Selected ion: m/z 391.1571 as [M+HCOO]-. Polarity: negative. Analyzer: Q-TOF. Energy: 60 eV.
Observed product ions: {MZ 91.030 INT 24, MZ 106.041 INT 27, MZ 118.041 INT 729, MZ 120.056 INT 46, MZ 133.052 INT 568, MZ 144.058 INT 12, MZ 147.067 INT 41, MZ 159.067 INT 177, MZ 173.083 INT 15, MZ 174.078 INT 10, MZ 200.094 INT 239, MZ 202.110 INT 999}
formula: C16H22N6OS
smiles: CC1CC(NC(=O)N2CCC(Nc3ccc4nccn4n3)C2)CS1
